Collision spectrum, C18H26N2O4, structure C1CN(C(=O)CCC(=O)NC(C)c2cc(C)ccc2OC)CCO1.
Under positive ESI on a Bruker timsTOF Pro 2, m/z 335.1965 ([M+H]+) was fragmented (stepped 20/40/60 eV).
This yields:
149.097 999 C10H13O+
170.082 227 C8H12NO3+
119.086 170 C9H11+
91.055 153 C7H7+
117.070 100 C9H9+
134.073 84 C9H10O+
142.087 33 C7H12NO2+
103.055 31 C8H7+
115.055 29 C9H7+
104.062 23 C8H8+
CCS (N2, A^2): 189.7
